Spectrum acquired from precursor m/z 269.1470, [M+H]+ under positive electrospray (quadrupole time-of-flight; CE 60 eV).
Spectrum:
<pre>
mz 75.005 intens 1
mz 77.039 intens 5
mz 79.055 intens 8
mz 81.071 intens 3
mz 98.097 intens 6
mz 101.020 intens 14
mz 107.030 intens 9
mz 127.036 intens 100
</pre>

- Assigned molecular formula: C14H18F2N2O
- Assigned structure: Fc1ccc(CC(=O)N2CCCCC2CN)cc1F
